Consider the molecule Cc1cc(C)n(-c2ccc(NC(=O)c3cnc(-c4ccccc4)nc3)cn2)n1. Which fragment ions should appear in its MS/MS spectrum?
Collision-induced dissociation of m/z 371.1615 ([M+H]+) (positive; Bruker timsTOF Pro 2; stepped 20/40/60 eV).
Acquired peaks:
120.069=6%
128.050=6%
155.061=11% C10H7N2+
183.056=21% C11H7N2O+
190.098=5%
330.134=5%
371.162=100% C21H19N6O+
